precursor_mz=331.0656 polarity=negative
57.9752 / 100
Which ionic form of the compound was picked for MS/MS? [M-H]-
Possible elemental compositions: C18H12N4OS (-0.9 ppm), C17H16O5S (+3.1 ppm), C14H15ClF2N2O3 (-3.2 ppm), C12H14ClF5N2O (+4.2 ppm); 42 CHNOPSFCl formulas within 5 ppm
Deduce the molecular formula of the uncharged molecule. C18H12N4OS
Determine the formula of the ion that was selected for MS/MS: C18H11N4OS-
Ring/double-bond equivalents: 15
Substance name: SCR7 pyrazine
Identify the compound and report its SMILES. O=c1[nH]c(=S)[nH]c2nc(-c3ccccc3)c(-c3ccccc3)nc12
Instrument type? Orbitrap ID-X
CE: NCE 60
